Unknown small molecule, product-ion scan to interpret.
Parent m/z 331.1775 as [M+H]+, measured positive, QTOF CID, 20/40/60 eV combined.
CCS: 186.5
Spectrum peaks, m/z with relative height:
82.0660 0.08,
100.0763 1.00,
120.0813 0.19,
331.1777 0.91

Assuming [M+H]+, what neutral mass results? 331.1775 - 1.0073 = 330.1702 Da.
Elemental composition C17H22N4O3 (+3.1 ppm, RDBE 9), picked from 38 formulas within 10 ppm.
Breaking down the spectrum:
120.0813 C8H10N+, loss of C9H13N3O3
100.0763 C5H10NO+, loss of C12H13N3O2
82.0660 C5H8N+, loss of C12H15N3O3
Substructure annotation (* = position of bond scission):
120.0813 *CCCc1ccccn1
100.0763 *CN1CCC(O)C1
82.0660 *CN1CCC(*)C1
Hence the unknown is O=C(NCCCc1ccccn1)c1coc(CN2CCC(O)C2)n1, corresponding to C17H22N4O3.
